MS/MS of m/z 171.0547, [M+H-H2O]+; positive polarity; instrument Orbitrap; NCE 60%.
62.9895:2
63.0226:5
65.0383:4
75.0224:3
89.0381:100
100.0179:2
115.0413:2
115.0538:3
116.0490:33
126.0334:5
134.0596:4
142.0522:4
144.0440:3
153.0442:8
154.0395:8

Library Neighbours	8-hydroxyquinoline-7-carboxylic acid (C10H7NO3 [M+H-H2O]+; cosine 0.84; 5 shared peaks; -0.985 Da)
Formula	C10H8N2O2
Neutral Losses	H2O (water) to 153.0442
Groups	carboxylic acid; benzene ring; pyrazole
Name	2-(1H-pyrazol-4-yl)benzoic acid
Smiles	O=C(O)c1ccccc1-c1cn[nH]c1
